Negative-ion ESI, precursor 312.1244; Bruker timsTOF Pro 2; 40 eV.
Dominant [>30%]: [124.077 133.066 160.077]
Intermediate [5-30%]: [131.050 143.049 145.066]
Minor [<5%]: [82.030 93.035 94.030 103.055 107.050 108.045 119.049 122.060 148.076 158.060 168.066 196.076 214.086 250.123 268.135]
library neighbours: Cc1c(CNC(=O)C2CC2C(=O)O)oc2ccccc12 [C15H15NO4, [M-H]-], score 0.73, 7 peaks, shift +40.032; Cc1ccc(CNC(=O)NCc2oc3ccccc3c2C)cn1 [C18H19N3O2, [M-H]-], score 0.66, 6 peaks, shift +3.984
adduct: [M-H]-
neutral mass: 313.1314
formula: C18H19NO4
groups: carboxylic acid, amide, benzene ring, furan
smiles: Cc1c(CNC(=O)C2CC3(C2)CC3C(=O)O)oc2ccccc12
